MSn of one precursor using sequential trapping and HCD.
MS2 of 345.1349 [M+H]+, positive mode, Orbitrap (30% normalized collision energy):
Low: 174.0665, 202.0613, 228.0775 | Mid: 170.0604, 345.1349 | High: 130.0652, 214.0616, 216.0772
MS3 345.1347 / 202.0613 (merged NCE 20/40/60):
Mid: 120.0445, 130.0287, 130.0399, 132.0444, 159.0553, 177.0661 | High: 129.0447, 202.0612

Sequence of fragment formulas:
C20H17N4O2+, minus C10H9N gives C10H8N3O2+
What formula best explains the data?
C20H16N4O2
What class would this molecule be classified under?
Organoheterocyclic compounds > Diazanaphthalenes > Benzodiazines
Proposed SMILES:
O=c1c2ccccc2nc2n1C(Cc1c[nH]c3ccccc13)C(=O)NC2
Which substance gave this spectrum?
Glyantrypine
The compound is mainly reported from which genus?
Aspergillus
